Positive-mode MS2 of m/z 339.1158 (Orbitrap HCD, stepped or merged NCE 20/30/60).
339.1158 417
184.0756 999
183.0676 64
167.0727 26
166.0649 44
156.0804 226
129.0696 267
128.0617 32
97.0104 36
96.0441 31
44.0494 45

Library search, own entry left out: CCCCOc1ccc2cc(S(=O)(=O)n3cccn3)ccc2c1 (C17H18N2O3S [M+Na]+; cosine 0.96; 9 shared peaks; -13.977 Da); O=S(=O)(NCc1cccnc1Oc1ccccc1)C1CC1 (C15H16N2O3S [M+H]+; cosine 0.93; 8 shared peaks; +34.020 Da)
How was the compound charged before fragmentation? [M+H]+
Q: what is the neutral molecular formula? C19H18N2O2S
Name: N-METHYL-N-[(2-PHENOXYPYRIDIN-3-YL)METHYL]-2-(THIOPHEN-2-YL)ACETAMIDE
Putative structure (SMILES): CN(Cc1cccnc1Oc1ccccc1)C(=O)Cc1cccs1
